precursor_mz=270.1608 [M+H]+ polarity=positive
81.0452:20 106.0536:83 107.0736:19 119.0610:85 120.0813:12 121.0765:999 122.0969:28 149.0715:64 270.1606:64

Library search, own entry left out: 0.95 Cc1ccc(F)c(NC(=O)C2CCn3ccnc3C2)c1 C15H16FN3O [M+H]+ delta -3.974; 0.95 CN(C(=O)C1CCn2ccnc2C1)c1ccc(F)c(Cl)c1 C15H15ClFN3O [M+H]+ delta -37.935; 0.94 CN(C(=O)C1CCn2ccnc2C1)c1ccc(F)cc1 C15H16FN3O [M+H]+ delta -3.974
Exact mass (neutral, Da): 269.1528
Determine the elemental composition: C16H19N3O
Precursor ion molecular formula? C16H20N3O+
Main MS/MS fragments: 149.0715 C8H9N2O+, 121.0765 C7H9N2+, 119.0610 C7H7N2+, 106.0536 C6H6N2+
Structure, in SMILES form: Cc1cccc(N(C)C(=O)C2CCn3ccnc3C2)c1
What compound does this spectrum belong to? N-methyl-N-(3-methylphenyl)-5H,6H,7H,8H-imidazo[1,2-a]pyridine-7-carboxamide
Instrument: Bruker timsTOF Pro 2
Energy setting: 40 eV
CCS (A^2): 165.4
